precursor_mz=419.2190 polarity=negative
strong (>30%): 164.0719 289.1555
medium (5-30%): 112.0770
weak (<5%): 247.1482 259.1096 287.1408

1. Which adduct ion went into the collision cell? [M+HCOO]-
2. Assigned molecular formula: C21H30N2O4
3. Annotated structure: O=C(c1ccc(OCC)cc1)N1CCC(NC(=O)CC2(O)CCCC2)CC1
4. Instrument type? Bruker timsTOF Pro 2
5. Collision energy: 40 eV
6. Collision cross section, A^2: 212.8
